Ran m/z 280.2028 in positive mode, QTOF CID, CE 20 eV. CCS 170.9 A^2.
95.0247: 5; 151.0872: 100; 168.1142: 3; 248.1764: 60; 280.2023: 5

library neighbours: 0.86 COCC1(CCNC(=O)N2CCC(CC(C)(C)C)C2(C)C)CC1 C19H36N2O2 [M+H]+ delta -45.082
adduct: [M+H]+
formula: C15H25N3O2
fragments: 248.1764 C14H22N3O+, 168.1142 C8H14N3O+, 151.0872 C8H11N2O+, 95.0247 C4H3N2O+
neutral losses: CH4O (methanol) to 248.1764
smiles: COC1(C(C)NC(=O)c2cnn(CC(C)C)c2)CCC1
